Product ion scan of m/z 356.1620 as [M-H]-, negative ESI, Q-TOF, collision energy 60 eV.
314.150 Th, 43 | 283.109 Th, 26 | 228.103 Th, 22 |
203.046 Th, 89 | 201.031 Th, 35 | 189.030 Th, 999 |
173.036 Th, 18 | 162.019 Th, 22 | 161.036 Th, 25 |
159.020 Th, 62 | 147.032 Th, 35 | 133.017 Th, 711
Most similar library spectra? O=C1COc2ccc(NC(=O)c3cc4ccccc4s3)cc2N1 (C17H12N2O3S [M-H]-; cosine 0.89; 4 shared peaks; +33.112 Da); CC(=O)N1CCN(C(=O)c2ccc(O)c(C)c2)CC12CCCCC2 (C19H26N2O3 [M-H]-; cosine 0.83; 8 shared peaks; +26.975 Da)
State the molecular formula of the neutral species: C19H23N3O4
Identify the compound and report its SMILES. CC(=O)N1CCN(C(=O)c2ccc3oc(=O)[nH]c3c2)CC12CCCCC2
